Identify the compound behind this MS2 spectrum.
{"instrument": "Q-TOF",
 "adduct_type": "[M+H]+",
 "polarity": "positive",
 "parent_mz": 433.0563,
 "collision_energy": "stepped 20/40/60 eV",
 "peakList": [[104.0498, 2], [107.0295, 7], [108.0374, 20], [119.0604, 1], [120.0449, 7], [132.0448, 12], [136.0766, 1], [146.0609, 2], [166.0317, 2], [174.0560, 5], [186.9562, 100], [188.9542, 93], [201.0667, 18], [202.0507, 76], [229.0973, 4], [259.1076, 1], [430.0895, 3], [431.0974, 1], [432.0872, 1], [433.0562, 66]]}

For [M+H]+ the neutral molecule weighs 433.0563 - 1.0073 = 432.0490.
Allowing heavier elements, C20H18BrFN2O3 fits at +1.3 ppm (RDBE 12).
Diagnostic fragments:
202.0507 C11H8NO3+, loss of C9H11BrFN
186.9562 C7H5BrF+, loss of C13H14N2O3
132.0448 C8H6NO+, loss of C12H13BrFNO2
120.0449 C7H6NO+, loss of C13H13BrFNO2
108.0374 C7H5F+, loss of C13H14BrN2O3
Likely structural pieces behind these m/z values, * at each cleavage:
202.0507 *C(=O)c1ccc(N2C(=O)CCC2=O)cc1
186.9562 *Cc1cc(Br)ccc1F
108.0374 *Cc1cc(*)ccc1F
Structure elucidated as CCN(Cc1cc(Br)ccc1F)C(=O)c1ccc(N2C(=O)CCC2=O)cc1; its formula is C20H18BrFN2O3.
Some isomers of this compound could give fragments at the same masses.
